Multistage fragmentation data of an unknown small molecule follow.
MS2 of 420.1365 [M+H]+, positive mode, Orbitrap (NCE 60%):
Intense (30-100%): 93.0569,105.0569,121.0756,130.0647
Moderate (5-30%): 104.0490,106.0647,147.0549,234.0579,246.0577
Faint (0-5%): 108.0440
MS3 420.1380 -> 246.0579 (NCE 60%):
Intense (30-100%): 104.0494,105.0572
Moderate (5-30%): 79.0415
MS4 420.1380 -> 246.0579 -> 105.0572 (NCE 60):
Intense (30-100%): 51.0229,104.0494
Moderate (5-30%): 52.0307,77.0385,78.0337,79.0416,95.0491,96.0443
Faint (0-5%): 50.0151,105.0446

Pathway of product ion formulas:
C23H22N3O3S+ -(C10H10N2O)-> C13H12NO2S+ -(C6H5O2S)-> C7H7N+
FORMULA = C23H21N3O3S
SMILES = O=C(Cc1c[nH]c2ccccc12)NCC(c1cccnc1)S(=O)(=O)c1ccccc1
